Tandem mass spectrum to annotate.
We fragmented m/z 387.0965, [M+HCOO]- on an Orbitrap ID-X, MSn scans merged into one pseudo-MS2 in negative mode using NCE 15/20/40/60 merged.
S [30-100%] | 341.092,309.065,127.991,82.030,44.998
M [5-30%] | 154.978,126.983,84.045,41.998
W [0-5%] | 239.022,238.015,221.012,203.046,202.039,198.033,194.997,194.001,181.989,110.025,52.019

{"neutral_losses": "CH2O2 (formic acid from the adduct) to 341.092", "formula": "C15H19ClN2O5", "groups": "ester, amide, methoxy, pyridine, aryl chloride", "smiles": "COC(=O)CCCNC(=O)c1cnc(OC2CCOC2)c(Cl)c1"}
